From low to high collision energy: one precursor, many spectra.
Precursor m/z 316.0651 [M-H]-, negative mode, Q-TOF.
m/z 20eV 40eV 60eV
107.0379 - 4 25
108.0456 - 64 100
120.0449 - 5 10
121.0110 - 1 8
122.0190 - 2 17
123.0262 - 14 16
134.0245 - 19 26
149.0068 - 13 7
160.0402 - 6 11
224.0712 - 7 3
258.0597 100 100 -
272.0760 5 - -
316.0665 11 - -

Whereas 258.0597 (C14H12NO2S-) is the most intense fragment under gentle conditions, 108.0456 (C6H6NO-) prevails under harsh ones.
FRAGMENTS: 258.0597 C14H12NO2S-, 160.0402 C9H6NO2-, 149.0068 C8H5OS-, 134.0245 C7H4NO2-, 123.0262 C7H7S-, 122.0190 C7H6S-, 120.0449 C7H6NO-, 108.0456 C6H6NO-
FORMULA: C16H15NO4S
SMILES: O=C(O)COc1cccc(NC(=O)C2CC2c2ccsc2)c1
